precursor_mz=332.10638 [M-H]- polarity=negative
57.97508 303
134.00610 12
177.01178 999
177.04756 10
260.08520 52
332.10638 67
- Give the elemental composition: C16H19N3O3S
- Assign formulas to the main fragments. 260.08520 C13H14N3OS-
- Best-matching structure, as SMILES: CCOC(=O)N1CCC(n2c(=S)[nH]c3ccccc3c2=O)CC1
- Which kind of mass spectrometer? Orbitrap ID-X
- Collision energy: 45% (normalized)
